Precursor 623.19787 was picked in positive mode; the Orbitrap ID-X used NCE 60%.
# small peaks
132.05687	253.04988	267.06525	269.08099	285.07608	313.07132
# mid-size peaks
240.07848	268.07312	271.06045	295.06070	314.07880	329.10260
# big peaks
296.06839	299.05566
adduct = [M+H]+
candidate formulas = C29H34O15 (+1.3 ppm), C31H32ClFN6O3S (-3.7 ppm), C26H43ClF3O5PS2 (-3.9 ppm), C24H33F6N2O8P (+4.4 ppm); 487 CHNOPSFCl formulas within 5 ppm
formula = C29H34O15
fragments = 329.10260 C18H17O6+, 314.07880 C17H14O6+, 296.06839 C17H12O5+, 295.06070 C17H11O5+, 268.07312 C16H12O4+
class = Phenylpropanoids and polyketides > Isoflavonoids > Isoflavonoid O-glycosides
smiles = COc1ccc(-c2coc3c(OC)c(OC)cc(OC4OC(CO)C(O)C(O)C4OC4OCC(O)C(O)C4O)c3c2=O)cc1
